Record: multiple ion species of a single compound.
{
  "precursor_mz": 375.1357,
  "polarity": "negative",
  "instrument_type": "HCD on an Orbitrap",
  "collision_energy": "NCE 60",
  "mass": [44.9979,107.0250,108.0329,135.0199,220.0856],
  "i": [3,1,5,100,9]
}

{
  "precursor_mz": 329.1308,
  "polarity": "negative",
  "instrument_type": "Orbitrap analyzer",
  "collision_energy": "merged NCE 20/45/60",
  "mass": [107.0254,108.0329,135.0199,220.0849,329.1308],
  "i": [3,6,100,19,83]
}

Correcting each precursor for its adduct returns 330.1375 from 375.1357 as [M+HCOO]-, 330.1381 from 329.1308 as [M-H]-.
1. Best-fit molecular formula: C18H19FN2O3
2. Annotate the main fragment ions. from the [M+HCOO]- precursor, 220.0856 C11H12N2O3-, 135.0199 C6H3N2O2-, 108.0329 C5H4N2O-
3. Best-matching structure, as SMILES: O=C(Nc1ccc(=O)n(Cc2cccc(F)c2)c1)C1CCCOC1
